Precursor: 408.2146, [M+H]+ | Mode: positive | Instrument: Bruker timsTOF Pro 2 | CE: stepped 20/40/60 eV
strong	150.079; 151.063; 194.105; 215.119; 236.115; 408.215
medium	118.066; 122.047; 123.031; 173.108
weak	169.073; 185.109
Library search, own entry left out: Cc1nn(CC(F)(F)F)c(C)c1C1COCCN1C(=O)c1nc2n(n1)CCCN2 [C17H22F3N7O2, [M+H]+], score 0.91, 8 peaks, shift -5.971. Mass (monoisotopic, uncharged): 407.2070. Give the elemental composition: C21H25N7O2. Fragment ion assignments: 236.115 C10H14N5O2+, 215.119 C13H15N2O+, 194.105 C8H12N5O+, 151.063 C6H7N4O+, 150.079 C6H8N5+. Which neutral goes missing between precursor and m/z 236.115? C11H12N2. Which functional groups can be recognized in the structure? amide, benzene ring, morpholine, pyrazole. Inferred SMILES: Cc1nn(-c2ccccc2)c(C)c1C1COCCN1C(=O)c1nc2n(n1)CCCN2.
